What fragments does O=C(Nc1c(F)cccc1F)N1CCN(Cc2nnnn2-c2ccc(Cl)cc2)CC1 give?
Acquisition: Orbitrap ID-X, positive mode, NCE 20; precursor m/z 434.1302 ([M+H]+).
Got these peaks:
Product m/z | 279.112 | 277.085 | 254.110 | 113.071 | 99.092
relative abundance | 34.0 | 8.9 | 91.4 | 2.5 | 100.0
label | C12H16ClN6+ | - | C12H14F2N3O+ | C5H9N2O+ | C5H11N2+
